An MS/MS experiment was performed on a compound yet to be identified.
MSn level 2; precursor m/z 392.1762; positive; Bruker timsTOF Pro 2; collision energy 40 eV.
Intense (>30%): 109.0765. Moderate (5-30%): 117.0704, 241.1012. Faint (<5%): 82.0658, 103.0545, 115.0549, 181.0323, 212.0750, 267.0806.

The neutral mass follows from [M+H]+ as 392.1762 - 1.0073 = 391.1689 Da.
Candidates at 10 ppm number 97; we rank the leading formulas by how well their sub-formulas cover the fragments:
C15H26FN5O4S -0.1 ppm, 100%
C18H23ClFN7 +0.4 ppm, 100%
C16H19F2N9O +2.2 ppm, 100%
C18H25N5O3S +2.8 ppm, 100%
Although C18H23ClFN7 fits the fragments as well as C18H25N5O3S does, the formula is C18H25N5O3S (+2.8 ppm, RDBE 9).
Main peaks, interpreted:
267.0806 C12H15N2O3S+, loss of C6H11N3
241.1012 C11H17N2O2S+, loss of C7H9N3O
117.0704 C9H9+, loss of C9H17N5O3S
109.0765 C6H9N2+, loss of C12H17N3O3S
Fragment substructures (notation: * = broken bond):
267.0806 *C(=O)N1CCc2c(cccc2S(=O)(=O)N(C)C)C1
241.1012 *N1CCc2c(cccc2S(=O)(=O)N(C)C)C1
109.0765 *C(C)c1ccn(C)n1
All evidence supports C18H25N5O3S with the connectivity c1cc2c(c(S(=O)(=O)N(C)C)c1)CCN(C(=O)NC(C)c1ccn(C)n1)C2.
